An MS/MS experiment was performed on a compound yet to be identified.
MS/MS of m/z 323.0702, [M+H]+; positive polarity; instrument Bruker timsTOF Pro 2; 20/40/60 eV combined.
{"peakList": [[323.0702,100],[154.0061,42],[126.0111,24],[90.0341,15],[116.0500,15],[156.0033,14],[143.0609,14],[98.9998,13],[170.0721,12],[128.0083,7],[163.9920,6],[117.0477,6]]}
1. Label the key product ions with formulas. 163.9920 C8H3ClNO+; 143.0609 C9H7N2+
2. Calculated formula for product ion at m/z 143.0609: C9H7N2+
3. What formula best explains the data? C17H11ClN4O
4. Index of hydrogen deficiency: 14
5. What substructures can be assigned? benzene ring, pyrazole, pyrimidine, aryl chloride
6. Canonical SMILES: Clc1ccc2c(Oc3ccc(-n4cccn4)cc3)ncnc2c1
